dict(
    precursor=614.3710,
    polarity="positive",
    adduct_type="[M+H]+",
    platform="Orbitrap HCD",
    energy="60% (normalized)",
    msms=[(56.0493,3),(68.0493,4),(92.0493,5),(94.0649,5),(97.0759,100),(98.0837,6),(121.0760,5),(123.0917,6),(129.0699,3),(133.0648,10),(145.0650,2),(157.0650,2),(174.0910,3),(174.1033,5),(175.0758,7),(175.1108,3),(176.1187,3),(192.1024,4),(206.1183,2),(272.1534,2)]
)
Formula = C36H47N5O4
Class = Organic acids and derivatives > Carboxylic acids and derivatives > Amino acids, peptides, and analogues
Smiles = CC(C)(C)NC(=O)C1CN(Cc2cccnc2)CCN1CC(O)CC(Cc1ccccc1)C(=O)NC1c2ccccc2CC1O
Name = indinavir
